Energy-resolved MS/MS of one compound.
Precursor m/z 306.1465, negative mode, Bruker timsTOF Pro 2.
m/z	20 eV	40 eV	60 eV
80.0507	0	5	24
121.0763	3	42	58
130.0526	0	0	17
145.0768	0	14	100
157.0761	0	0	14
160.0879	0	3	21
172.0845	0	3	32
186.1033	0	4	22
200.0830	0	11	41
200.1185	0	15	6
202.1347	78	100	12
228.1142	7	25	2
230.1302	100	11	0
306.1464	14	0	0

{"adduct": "[M-H]-", "formula": "C15H21N3O4", "smiles": "CCc1nnc(C)cc1C(=O)N1CCCC1(COC)C(=O)O"}
